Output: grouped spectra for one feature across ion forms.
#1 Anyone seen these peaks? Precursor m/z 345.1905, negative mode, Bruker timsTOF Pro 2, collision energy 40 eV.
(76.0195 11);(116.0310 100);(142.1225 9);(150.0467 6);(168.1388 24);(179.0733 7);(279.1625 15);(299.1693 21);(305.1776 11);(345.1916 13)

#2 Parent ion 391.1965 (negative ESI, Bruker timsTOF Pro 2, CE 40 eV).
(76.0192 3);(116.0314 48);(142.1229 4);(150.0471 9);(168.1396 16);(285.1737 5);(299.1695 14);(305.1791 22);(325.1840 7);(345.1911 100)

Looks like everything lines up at 346.1978 from 345.1905 as [M-H]-, 346.1983 from 391.1965 as [M+HCOO]- neutral.
{"formula": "C16H25F3N4O", "fragments": "from the [M+HCOO]- precursor, 345.1911 C16H24F3N4O-, 325.1840 C16H23F2N4O-, 150.0471 C7H5FN3-, 142.1229 C8H16NO-", "smiles": "CCCCC(CC)C(=O)NCc1nnc2n1CCC(C(F)(F)F)C2"}
